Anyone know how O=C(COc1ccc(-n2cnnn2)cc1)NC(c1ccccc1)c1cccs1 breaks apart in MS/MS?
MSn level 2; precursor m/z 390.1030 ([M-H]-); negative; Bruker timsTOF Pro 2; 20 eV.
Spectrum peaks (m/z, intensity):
106.0303:5 132.0332:10 133.0412:30 145.0419:4 161.0462:100[C7H5N4O-] 201.0427:5[C9H5N4O2-] 362.1132:3 390.1023:68[C20H16N5O2S-]
CCS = 201.3
